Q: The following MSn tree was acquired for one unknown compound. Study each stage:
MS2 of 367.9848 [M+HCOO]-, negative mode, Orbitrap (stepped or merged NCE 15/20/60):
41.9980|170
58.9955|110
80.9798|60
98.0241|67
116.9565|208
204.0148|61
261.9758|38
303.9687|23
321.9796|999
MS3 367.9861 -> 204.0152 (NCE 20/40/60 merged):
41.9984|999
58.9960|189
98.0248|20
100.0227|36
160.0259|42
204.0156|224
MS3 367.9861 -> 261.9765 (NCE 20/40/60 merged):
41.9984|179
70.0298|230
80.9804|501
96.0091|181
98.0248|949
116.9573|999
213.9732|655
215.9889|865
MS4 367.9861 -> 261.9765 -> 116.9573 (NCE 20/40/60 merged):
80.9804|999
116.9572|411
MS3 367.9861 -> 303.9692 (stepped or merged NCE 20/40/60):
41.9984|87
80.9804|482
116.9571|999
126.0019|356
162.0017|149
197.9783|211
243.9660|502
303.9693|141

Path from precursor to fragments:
C12H15ClNO4S3- -(C5H5ClO2S)-> C7H10NO2S2-
C12H15ClNO4S3- -(C3H6O2S)-> C9H9ClNO2S2- -(C5H7NO2S)-> C4H2ClS-
C12H15ClNO4S3- -(CH4O3)-> C11H11ClNOS3-
FORMULA: C11H14ClNO2S3
SMILES: O=C(NCC1(O)CSCCSC1)c1ccc(Cl)s1
